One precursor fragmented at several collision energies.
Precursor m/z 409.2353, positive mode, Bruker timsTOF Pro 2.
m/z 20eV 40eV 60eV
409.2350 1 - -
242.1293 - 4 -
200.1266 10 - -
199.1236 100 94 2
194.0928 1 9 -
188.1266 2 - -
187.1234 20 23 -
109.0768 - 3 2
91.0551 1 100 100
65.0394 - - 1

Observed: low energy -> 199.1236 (C13H15N2+) base peak; high energy -> 91.0551 (C7H7+) base peak.
{"adduct": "[M+H]+", "fragments": "199.1236 C13H15N2+; 187.1234 C12H15N2+; 91.0551 C7H7+", "formula": "C22H28N6O2", "smiles": "Cc1noc(C2CCCN(C(=O)NCc3c(C)nn(Cc4ccccc4)c3C)C2)n1"}
